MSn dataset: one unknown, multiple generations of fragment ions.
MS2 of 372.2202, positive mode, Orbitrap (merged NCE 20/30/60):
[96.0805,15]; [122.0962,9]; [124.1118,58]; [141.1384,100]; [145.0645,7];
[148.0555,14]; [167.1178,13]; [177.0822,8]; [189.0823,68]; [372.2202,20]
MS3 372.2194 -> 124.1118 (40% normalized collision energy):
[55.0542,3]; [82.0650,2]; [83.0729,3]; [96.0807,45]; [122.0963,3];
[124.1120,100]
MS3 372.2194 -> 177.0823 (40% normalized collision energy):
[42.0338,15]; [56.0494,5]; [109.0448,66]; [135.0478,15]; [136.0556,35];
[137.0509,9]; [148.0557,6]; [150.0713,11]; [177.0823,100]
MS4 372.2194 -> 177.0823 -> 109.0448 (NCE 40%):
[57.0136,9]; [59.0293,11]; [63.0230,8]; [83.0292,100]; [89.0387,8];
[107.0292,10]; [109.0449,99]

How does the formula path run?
C20H27FN5O+ -(C12H13FN4O)-> C8H14N+
C20H27FN5O+ -(C10H17N3O)-> C10H10FN2+
Give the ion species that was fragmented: [M+H]+. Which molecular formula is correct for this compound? C20H26FN5O. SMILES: Cc1nn(-c2ccc(F)cc2)cc1CNC(=O)NC1CCN2CCCCC12.
